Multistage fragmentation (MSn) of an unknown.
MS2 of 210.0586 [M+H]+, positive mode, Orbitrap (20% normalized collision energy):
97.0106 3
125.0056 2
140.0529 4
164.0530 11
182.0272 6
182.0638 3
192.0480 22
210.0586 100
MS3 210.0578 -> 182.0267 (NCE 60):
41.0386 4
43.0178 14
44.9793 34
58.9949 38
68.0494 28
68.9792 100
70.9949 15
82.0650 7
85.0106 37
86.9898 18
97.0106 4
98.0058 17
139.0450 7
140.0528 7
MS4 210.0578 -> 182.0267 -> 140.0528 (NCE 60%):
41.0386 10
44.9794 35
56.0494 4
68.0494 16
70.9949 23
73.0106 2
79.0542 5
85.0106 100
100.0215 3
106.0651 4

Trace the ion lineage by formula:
C10H12NO2S+ -(C2H4)-> C8H8NO2S+
Elemental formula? C10H11NO2S. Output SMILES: c1(C(=O)O)sc(C2CC2)nc1C1CC1. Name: dicyclopropyl-1,3-thiazole-5-carboxylic acid.
